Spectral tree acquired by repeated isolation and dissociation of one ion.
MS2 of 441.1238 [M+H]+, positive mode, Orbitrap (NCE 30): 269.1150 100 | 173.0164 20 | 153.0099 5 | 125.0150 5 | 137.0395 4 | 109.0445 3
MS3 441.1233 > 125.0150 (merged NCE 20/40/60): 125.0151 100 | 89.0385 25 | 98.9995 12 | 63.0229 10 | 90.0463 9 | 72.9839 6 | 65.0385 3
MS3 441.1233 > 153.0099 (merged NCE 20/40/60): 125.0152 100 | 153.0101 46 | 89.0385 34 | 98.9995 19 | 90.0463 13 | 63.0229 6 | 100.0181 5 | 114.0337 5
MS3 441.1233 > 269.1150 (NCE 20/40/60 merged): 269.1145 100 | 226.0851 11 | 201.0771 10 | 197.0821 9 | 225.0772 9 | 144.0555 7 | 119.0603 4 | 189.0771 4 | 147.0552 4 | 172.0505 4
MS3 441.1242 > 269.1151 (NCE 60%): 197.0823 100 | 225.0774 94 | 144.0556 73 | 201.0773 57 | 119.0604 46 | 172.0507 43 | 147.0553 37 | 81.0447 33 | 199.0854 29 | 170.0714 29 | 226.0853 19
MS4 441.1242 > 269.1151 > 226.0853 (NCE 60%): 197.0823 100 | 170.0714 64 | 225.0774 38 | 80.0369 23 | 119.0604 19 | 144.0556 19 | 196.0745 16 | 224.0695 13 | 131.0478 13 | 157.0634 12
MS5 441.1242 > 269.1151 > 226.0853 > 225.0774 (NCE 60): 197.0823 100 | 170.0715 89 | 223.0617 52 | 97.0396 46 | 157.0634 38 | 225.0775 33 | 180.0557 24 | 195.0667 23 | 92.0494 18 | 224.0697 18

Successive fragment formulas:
C21H19ClFN6O2+ -(C14H13FN6O2)-> C7H6Cl+
C21H19ClFN6O2+ -(C13H13FN6O)-> C8H6ClO+
C21H19ClFN6O2+ -(C8H6ClFO)-> C13H13N6O+ -(CH3N2)-> C12H10N4O+ -(H)-> C12H9N4O+
Which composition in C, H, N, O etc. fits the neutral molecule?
C21H18ClFN6O2
Which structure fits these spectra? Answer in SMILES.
Cn1nccc1Nc1nccc(-c2ccn(C(CO)c3ccc(Cl)c(F)c3)c(=O)c2)n1
Identified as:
Ravoxertinib
